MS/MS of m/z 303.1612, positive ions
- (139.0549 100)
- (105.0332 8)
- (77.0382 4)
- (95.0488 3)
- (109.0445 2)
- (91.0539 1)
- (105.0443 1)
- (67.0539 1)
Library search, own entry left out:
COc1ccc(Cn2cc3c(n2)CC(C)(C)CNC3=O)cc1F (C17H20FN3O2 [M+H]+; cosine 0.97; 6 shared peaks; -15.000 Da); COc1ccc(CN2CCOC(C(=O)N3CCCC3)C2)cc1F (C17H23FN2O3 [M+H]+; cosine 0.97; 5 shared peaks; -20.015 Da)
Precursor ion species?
[M+H]+
Possible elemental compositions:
C16H19FN4O (-1.2 ppm), C18H23ClN2 (-3.5 ppm), C13H25F3O2S (+3.9 ppm); 14 CHNOPSFCl formulas within 5 ppm
Based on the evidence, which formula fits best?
C16H19FN4O
Formula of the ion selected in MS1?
C16H20FN4O+
What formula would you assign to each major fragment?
139.0549 C8H8FO+, 105.0332 C7H5O+, 77.0382 C6H5+
Which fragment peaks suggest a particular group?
77.0382 = phenyl
Double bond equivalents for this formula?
9
In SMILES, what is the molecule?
c1cc(CN2CCN(c3ncccn3)CC2)cc(F)c1OC
MS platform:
Orbitrap ID-X
CE:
60% (normalized)
